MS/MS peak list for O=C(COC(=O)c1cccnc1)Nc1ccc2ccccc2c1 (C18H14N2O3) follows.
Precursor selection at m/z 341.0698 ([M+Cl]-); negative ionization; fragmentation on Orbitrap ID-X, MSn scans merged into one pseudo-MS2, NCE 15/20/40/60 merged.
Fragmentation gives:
strong (>30%): 122.025
medium (5-30%): 78.035 305.093
